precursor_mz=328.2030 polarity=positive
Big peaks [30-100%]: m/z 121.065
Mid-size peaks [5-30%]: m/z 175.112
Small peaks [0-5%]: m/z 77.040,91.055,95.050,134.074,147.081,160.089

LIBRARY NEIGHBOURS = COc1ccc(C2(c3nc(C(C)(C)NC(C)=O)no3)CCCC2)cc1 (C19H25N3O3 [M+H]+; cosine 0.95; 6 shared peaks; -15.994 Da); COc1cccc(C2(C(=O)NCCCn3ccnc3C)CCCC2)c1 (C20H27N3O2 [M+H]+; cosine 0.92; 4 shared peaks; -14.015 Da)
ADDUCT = [M+H]+
CANDIDATE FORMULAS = C19H25N3O2 (+3.2 ppm), C14H26ClN7 (+5.8 ppm), C15H31ClFNO3 (-5.9 ppm), C14H23F2N7 (-7.9 ppm); 27 CHNOPSFCl formulas within 10 ppm
FORMULA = C19H25N3O2
PRECURSOR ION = C19H26N3O2+
FRAGMENTS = 175.112 C12H15O+; 121.065 C8H9O+; 91.055 C7H7+
DIAGNOSTIC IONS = 77.040 = phenyl
RDBE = 9
SMILES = COc1ccc(C2(C(=O)NCCCn3ccnc3)CCCC2)cc1
INSTRUMENT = Bruker timsTOF Pro 2
COLLISION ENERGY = 60 eV
CCS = 180.4
